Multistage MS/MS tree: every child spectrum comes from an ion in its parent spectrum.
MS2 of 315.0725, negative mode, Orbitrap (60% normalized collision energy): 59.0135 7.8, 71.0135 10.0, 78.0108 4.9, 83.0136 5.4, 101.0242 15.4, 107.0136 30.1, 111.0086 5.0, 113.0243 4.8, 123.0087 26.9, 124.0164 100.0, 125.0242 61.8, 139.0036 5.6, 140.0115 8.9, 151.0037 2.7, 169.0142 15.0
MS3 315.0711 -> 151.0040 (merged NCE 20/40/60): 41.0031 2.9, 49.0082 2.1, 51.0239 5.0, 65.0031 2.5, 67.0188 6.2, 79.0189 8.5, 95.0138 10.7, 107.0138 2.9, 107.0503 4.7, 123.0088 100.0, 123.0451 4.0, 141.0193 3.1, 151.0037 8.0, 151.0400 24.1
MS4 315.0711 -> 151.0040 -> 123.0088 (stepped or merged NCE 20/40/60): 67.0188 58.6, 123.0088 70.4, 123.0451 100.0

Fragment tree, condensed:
C13H15O9- -(C6H12O5)-> C7H3O4- -(CO)-> C6H3O3-
1. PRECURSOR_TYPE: [M-H]-
2. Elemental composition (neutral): C13H16O9
3. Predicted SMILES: O=C(OC1COC(CO)C(O)C1O)c1cc(O)c(O)c(O)c1
4. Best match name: Ginnalin C
5. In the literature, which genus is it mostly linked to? Acer
